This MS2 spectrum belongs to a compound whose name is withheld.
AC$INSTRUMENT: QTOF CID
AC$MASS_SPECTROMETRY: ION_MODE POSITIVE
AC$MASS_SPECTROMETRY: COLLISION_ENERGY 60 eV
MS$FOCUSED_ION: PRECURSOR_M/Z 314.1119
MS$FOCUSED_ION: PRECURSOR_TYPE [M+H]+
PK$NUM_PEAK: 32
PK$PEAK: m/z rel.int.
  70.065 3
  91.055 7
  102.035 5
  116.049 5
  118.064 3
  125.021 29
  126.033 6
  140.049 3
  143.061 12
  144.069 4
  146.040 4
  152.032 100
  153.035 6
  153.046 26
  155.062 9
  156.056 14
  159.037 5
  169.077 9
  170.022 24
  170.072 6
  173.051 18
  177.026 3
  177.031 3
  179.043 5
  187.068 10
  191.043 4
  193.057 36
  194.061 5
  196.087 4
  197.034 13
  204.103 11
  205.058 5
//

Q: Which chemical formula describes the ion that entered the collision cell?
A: C14H15F3N3O2+
Q: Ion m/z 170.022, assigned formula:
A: C8H3F3N+
Q: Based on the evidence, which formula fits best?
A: C14H14F3N3O2
Q: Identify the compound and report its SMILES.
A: N#Cc1cc(N2CCN(C(=O)CO)CC2)ccc1C(F)(F)F
Q: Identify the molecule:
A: 5-[4-(2-hydroxyacetyl)piperazin-1-yl]-2-(trifluoromethyl)benzonitrile
